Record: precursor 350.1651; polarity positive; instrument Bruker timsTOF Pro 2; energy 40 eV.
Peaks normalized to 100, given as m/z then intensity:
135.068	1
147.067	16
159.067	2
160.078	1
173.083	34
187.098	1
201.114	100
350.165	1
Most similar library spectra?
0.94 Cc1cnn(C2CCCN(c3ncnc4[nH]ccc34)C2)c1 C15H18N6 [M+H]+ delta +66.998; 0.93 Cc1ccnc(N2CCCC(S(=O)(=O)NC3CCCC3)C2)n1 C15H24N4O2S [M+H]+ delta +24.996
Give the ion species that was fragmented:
[M+H]+
Neutral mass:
349.1572
Possible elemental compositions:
C16H23N5O2S (+1.7 ppm), C15H25ClFN3O3 (+2.8 ppm), C12H23N5O7 (-5.5 ppm); 53 CHNOPSFCl formulas within 10 ppm
Best-fit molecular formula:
C16H23N5O2S
State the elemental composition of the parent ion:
C16H24N5O2S+
Label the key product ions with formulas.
201.114 C11H13N4+; 173.083 C9H9N4+; 147.067 C7H7N4+
SMILES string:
O=S(=O)(NC1CCCC1)C1CCCN(c2nccc3nc[nH]c23)C1
